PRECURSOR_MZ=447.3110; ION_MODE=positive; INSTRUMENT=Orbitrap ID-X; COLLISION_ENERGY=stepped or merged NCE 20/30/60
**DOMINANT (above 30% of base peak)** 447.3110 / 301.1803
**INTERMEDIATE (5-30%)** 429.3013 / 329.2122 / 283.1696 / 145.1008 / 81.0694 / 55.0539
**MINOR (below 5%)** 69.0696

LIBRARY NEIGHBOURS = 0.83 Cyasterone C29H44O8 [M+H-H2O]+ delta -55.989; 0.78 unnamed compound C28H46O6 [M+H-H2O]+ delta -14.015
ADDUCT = [M+H-H2O]+
FORMULA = C27H44O6
FRAGMENTS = 429.3013 C27H41O4+; 329.2122 C21H29O3+; 301.1803 C19H25O3+; 283.1696 C19H23O2+; 55.0539 C4H7+
CLASS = Lipids and lipid-like molecules > Steroids and steroid derivatives
NP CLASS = Terpenoids / Steroids
GROUPS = ketone, alcohol, steroid-type tetracycle
SMILES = CC(C)CCC(O)C(C)(O)C1CCC2(O)C3=CC(=O)C4CC(O)C(O)CC4(C)C3CCC12C
NAME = Ponasterone A
